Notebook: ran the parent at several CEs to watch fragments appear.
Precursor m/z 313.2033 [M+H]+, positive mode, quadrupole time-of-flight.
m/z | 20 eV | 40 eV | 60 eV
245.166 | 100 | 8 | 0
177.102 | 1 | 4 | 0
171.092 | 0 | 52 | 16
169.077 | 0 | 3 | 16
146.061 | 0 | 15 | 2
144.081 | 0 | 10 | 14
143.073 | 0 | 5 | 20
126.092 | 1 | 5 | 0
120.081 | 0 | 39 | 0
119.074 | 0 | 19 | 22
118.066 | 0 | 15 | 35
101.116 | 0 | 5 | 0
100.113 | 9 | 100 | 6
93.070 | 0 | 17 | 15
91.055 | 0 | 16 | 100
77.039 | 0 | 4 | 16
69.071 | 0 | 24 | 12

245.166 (C15H21N2O+) rules the low-energy spectrum, and 91.055 (C7H7+) rules the high-energy one.
{"fragments": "245.166 C15H21N2O+, 171.092 C11H11N2+, 169.077 C11H9N2+, 146.061 C9H8NO+, 120.081 C8H10N+, 119.074 C8H9N+, 118.066 C8H8N+, 100.113 C6H14N+", "formula": "C18H24N4O", "smiles": "C1CCC1CN(C)C(=O)NCc1ccc(Cn2cccn2)cc1", "name": "3-(cyclobutylmethyl)-3-methyl-1-({4-[(1H-pyrazol-1-yl)methyl]phenyl}methyl)urea"}
